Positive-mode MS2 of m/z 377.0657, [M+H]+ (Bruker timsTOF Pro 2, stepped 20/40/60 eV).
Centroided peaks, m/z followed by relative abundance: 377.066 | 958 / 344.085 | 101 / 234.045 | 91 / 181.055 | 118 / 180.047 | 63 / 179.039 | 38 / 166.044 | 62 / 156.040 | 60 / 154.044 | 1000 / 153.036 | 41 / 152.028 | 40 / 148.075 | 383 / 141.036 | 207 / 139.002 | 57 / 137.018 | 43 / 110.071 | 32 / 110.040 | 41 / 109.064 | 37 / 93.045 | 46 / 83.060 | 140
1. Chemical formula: C15H13FN6OS2
2. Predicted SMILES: Cc1cc(N)nc(SCc2nnc(C(=O)Nc3ccc(F)cc3)s2)n1
